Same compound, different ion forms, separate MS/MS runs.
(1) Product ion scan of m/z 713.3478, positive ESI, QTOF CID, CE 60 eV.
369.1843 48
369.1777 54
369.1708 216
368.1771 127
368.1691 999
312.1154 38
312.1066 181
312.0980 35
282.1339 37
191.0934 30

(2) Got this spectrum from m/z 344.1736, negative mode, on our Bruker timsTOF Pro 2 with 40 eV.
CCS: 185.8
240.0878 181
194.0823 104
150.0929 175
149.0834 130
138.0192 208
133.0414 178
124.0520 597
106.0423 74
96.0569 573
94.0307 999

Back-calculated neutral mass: 345.1793 from 713.3478 as [2M+Na]+; 345.1809 from 344.1736 as [M-H]-.
FORMULA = C17H23N5O3
FRAGMENTS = from the [M-H]- precursor, 240.0878 C12H10N5O-; 133.0414 C7H5N2O-; 124.0520 C5H6N3O-; 96.0569 C4H6N3-; 94.0307 C5H4NO-
SMILES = Cc1n[nH]c(C2CN(C(=O)c3cccnc3OCC(C)C)CCO2)n1
NAME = 2-(3-methyl-1H-1,2,4-triazol-5-yl)-4-[2-(2-methylpropoxy)pyridine-3-carbonyl]morpholine
